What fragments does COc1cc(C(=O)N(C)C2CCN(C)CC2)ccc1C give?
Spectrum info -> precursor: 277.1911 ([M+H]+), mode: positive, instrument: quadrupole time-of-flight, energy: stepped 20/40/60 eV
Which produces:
m/z (Th)	149.0609	277.1918	98.0977	91.0555	121.0658	77.0404	106.0424	105.0346	70.0667
Relative intensity	1.00	0.91	0.77	0.41	0.22	0.09	0.06	0.04	0.02
assignment	C9H9O2+	C16H25N2O2+	C6H12N+	C7H7+	C8H9O+	C6H5+	C7H6O+	C7H5O+	C4H8N+
Ion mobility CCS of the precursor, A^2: 170.9
